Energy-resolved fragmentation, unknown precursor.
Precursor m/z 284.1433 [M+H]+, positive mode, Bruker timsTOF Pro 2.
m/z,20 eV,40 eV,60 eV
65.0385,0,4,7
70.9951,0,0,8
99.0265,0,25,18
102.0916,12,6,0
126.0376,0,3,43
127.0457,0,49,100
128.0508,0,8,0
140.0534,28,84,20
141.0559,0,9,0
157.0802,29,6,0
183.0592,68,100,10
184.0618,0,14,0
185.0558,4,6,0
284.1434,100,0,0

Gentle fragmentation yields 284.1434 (C13H22N3O2S+) as the main ion, while stronger fragmentation makes 127.0457 (C6H9NS+) the main ion.
Question: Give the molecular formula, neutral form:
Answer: C13H21N3O2S
Question: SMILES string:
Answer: Cc1nc(C)c(CCNC(=O)NCC2CCOC2)s1
